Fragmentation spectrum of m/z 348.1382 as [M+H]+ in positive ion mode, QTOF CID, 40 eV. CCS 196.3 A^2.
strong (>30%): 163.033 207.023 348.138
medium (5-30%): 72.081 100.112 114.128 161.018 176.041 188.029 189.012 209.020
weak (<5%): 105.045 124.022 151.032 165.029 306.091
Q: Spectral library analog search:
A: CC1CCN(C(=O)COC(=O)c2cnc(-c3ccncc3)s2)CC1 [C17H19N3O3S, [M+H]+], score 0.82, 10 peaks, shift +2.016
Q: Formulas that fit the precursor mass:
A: C12H24F3N3OS2 (-1.1 ppm), C17H21N3O3S (+1.6 ppm), C10H26N3O6PS (+8.4 ppm), C12H25ClF2N3O2P (-9.1 ppm); 72 CHNOPSFCl formulas within 10 ppm
Q: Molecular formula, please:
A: C17H21N3O3S
Q: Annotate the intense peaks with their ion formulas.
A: 189.012 C9H5N2OS+, 176.041 C9H8N2S+, 163.033 C8H7N2S+, 161.018 C8H5N2S+, 114.128 C7H16N+
Q: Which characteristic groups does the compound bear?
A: ester, amide, pyridine, thiazole
Q: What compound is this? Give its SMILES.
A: CC(C)N(C(=O)COC(=O)c1cnc(-c2ccncc2)s1)C(C)C
